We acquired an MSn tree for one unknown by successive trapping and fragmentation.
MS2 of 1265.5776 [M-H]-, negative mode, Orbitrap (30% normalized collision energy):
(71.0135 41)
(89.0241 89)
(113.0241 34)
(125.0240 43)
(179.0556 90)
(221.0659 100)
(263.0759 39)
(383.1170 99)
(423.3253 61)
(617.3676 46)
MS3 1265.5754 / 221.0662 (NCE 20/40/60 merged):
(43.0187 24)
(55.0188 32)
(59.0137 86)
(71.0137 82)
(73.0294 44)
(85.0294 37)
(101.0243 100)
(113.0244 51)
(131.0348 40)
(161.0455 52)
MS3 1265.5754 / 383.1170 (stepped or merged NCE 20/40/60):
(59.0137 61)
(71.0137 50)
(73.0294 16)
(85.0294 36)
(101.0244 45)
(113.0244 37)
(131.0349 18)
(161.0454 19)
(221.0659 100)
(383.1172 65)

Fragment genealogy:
C59H93O29-, minus C51H80O22 gives C8H13O7-
C59H93O29-, minus C45H70O17 gives C14H23O12-
{"formula": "C59H94O29", "class": "Lipids and lipid-like molecules > Prenol lipids > Terpene glycosides", "np_class": "Terpenoids; Triterpenoids; Oleanane triterpenoids", "smiles": "CC1(C)CCC2(C(=O)OC3OC(COC4OC(CO)C(O)C(O)C4OC4OC(CO)C(O)C(O)C4O)C(O)C(OC4OC(CO)C(O)C(O)C4O)C3O)CCC3(C)C(=CCC4C5(C)CCC(OC6OCC(O)C(O)C6O)C(C)(C(=O)O)C5CCC43C)C2C1", "reported_from": "Dianthus versicolor, Dianthus japonicus, Dianthus chinensis"}
